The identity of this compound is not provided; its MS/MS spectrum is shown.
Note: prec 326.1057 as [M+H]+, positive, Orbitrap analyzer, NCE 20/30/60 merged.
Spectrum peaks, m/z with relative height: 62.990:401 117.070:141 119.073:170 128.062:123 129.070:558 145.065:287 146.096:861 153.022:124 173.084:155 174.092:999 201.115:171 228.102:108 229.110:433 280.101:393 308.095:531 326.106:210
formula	C15H19NO5S
smiles	O=C(O)C1CN(C(=O)C(C)S(C)(=O)=O)CC1c1ccccc1
